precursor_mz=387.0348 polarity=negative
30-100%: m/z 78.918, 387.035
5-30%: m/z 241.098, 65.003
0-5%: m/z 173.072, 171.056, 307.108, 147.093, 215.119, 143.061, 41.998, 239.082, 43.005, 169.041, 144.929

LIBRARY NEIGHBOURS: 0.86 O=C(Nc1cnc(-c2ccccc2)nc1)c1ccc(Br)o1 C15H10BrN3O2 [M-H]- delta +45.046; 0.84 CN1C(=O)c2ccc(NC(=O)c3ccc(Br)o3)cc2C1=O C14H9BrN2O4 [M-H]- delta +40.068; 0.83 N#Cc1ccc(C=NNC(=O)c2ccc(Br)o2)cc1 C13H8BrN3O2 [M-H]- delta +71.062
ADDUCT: [M-H]-
FORMULA: C18H17BrN2O3
PRECURSOR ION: C18H16BrN2O3-
FRAGMENTS: 241.098 C14H13N2O2-, 173.072 C10H9N2O-, 171.056 C10H7N2O-, 78.918 Br-, 65.003 C4HO-
GROUPS: amide, benzene ring, furan, aryl bromide
SMILES: O=C(Nc1ccc2c(c1)N(C(=O)C1CC1)CCC2)c1ccc(Br)o1
INSTRUMENT: Orbitrap ID-X, MSn scans merged into one pseudo-MS2
COLLISION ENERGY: NCE 20/30/40/60 merged
